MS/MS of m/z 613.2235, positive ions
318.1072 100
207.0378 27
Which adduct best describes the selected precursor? [2M+Na]+
Proposed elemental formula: C13H17N3O5
Write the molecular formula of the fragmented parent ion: C26H34N6NaO10+
Inferred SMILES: n1(CC(=O)N2CCCCC2C(=O)O)ccc(=O)n(C)c1=O
Title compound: 1-[2-(3-methyl-2,4-dioxo-1,2,3,4-tetrahydropyrimidin-1-yl)acetyl]piperidine-2-carboxylic acid
Instrument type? Bruker timsTOF Pro 2
Energy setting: stepped 20/40/60 eV
CCS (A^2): 224.9
